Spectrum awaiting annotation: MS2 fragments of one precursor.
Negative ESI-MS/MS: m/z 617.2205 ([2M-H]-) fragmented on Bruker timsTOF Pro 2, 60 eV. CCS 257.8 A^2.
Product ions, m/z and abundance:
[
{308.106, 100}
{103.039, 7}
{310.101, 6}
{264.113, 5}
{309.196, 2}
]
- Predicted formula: C16H20ClNO3
- Best-matching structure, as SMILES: CC1C(O)CC2CCC1N2Cc1cc(C(=O)O)ccc1Cl
- What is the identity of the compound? 4-chloro-3-({3-hydroxy-2-methyl-8-azabicyclo[3.2.1]octan-8-yl}methyl)benzoic acid
